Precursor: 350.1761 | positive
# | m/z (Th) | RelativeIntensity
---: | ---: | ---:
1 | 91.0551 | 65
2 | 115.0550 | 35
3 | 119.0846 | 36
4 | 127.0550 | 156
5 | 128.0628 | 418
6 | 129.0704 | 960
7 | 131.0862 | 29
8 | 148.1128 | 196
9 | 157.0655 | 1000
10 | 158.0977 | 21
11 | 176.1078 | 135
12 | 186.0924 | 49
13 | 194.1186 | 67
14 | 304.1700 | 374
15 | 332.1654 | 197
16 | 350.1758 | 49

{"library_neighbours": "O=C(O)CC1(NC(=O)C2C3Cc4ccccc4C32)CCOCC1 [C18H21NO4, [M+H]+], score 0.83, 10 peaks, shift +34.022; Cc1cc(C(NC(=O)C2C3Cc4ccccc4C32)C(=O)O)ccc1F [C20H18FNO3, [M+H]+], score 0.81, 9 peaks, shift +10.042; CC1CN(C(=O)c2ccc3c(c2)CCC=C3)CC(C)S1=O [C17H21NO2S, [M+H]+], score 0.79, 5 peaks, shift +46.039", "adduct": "[M+H]+", "candidate_formulas": "C22H23NO3 (+2.9 ppm), C20H20FN5 (-4.2 ppm), C17H21F2N5O (-7.4 ppm), C12H24ClF4N5 (+9.1 ppm), C16H28ClNO5 (+9.2 ppm); 45 CHNOPSFCl formulas within 10 ppm", "formula": "C22H23NO3", "fragments": "332.1654 C22H22NO2+, 304.1700 C21H22NO+, 176.1078 C11H14NO+, 157.0655 C11H9O+, 148.1128 C10H14N+, 129.0704 C10H9+, 128.0628 C10H8+, 127.0550 C10H7+", "rdbe": "12", "groups": "carboxylic acid, amide, benzene ring", "smiles": "CCC(CNC(=O)C1C2Cc3ccccc3C21)(C(=O)O)c1ccccc1", "instrument": "Bruker timsTOF Pro 2", "collision_energy": "stepped 20/40/60 eV", "ccs": "184.3"}
